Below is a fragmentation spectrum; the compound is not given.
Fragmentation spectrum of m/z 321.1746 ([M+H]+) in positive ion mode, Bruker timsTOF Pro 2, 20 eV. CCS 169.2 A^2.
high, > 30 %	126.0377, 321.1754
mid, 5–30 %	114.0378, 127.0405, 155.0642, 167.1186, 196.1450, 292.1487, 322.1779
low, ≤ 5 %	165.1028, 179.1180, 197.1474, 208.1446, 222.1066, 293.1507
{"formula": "C16H24N4OS", "smiles": "CCn1nccc1C1OCCC1CNCc1sc(C)nc1C", "name": "[(2,4-dimethyl-1,3-thiazol-5-yl)methyl]({[(2R,3S)-2-(1-ethyl-1H-pyrazol-5-yl)oxolan-3-yl]methyl})amine"}
